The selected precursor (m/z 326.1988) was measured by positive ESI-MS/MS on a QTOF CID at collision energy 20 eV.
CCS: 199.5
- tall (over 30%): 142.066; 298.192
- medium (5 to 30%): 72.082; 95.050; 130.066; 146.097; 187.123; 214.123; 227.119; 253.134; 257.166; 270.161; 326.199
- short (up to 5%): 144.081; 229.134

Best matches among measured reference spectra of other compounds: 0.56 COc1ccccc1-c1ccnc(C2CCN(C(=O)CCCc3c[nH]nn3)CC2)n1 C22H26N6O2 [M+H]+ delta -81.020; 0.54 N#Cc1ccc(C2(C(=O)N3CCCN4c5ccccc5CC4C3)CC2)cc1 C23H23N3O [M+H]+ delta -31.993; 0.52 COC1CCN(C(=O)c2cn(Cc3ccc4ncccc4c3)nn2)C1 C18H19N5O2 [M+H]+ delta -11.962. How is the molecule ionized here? [M+H]+. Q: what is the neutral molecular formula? C18H23N5O. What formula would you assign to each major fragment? 146.097 C10H12N+, 144.081 C10H10N+, 142.066 C10H8N+, 130.066 C9H8N+, 95.050 C6H7O+. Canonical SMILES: C1(=CC(=O)NCc2ccc(-n3cc(CN(C)C)nn3)cc2)CCC1. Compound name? 2-cyclobutylidene-N-[(4-{4-[(dimethylamino)methyl]-1H-1,2,3-triazol-1-yl}phenyl)methyl]acetamide.
